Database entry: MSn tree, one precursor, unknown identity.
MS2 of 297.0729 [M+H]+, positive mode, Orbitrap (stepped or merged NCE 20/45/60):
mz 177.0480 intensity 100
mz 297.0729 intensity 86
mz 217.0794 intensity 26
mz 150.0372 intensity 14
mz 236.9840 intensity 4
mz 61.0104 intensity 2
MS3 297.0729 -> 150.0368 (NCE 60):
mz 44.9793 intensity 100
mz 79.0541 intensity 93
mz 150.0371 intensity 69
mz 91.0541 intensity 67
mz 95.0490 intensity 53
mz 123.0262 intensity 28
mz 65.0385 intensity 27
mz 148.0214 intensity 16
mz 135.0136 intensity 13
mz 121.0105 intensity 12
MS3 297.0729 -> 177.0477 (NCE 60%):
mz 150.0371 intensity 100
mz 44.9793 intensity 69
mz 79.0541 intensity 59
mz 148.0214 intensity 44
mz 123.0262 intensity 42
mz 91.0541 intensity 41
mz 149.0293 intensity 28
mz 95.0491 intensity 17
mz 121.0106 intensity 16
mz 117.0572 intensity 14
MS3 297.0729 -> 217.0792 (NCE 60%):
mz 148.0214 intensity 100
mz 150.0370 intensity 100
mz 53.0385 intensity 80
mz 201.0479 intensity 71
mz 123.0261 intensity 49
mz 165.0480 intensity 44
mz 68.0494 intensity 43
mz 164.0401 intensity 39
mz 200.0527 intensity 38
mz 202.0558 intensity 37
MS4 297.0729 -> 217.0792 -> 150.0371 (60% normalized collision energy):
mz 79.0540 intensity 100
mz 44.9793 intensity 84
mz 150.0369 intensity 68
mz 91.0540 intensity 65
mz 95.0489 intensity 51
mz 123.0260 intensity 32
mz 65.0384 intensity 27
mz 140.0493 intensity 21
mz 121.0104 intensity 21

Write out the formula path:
C13H17N2O2S2+ -(C5H9NO2S)-> C8H8NS+
C13H17N2O2S2+ -(C4H8O2S)-> C9H9N2S+
C13H17N2O2S2+ -(CH4O2S)-> C12H13N2S+ -(C4H5N)-> C8H8NS+
formula	C13H16N2O2S2
smiles	Cc1cccc2nc(N3CCC(S(C)(=O)=O)C3)sc12
